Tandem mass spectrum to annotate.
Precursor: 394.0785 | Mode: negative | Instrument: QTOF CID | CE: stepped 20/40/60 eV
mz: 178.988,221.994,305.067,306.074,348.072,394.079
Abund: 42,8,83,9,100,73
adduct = [M+HCOO]-
formula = C14H15ClF3N3O2
smiles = NC(=O)NC1CCN(C(=O)c2cc(Cl)cc(C(F)(F)F)c2)CC1
